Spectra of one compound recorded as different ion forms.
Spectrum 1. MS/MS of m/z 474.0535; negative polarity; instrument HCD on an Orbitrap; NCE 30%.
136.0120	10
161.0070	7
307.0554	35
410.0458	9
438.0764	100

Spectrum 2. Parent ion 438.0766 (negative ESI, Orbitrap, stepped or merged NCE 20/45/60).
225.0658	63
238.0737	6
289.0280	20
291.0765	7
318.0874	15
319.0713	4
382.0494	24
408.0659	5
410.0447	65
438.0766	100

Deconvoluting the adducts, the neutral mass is 439.0841 from 474.0535 as [M+Cl]-, 439.0839 from 438.0766 as [M-H]-.
Empirical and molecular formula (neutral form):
C21H17N3O6S
Product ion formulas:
from the [M-H]- precursor, 410.0447 C19H12N3O6S-; 408.0659 C20H14N3O5S-; 382.0494 C18H12N3O5S-; 289.0280 C13H9N2O4S-; 225.0658 C13H9N2O2-
Deduced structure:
CN1C(=O)c2cc(S(=O)(=O)Nc3ccc4c(c3)OCCO4)ccc2Oc2cccnc21
